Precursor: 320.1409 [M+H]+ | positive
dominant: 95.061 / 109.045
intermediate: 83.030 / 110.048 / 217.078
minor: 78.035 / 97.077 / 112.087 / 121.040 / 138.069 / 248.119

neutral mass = 319.1332
candidate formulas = C16H18FN3O3 (+1.3 ppm), C13H23Cl2N5 (+1.8 ppm), C14H17F4N3O (+8.9 ppm); 43 CHNOPSFCl formulas within 10 ppm
formula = C16H18FN3O3
fragments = 217.078 C12H10FN2O+, 109.045 C7H6F+, 95.061 C5H7N2+
smiles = Cc1nn(CCC(=O)O)c(C)c1NC(=O)Cc1cccc(F)c1
instrument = Bruker timsTOF Pro 2
collision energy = 60 eV
ccs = 178.2
